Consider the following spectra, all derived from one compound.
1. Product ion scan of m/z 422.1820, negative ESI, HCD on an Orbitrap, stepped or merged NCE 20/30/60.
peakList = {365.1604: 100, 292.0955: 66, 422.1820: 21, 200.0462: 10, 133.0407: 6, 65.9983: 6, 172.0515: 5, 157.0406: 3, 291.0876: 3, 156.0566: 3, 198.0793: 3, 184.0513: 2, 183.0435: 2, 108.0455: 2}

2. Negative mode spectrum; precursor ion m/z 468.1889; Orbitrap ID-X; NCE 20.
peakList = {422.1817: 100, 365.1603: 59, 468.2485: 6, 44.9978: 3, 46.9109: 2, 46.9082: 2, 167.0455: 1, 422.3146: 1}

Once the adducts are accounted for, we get 423.1893 from 422.1820 as [M-H]-, 423.1907 from 468.1889 as [M+HCOO]-.
- Top-ranked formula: C22H25N5O4
- Main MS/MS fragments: from the [M-H]- precursor, 365.1604 C20H21N4O3-, 133.0407 C7H5N2O-
- SMILES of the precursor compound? CNC(=O)Nc1cc(Oc2cncc(C)c2)c(-c2ccc(OCC(C)(C)O)nc2)cn1
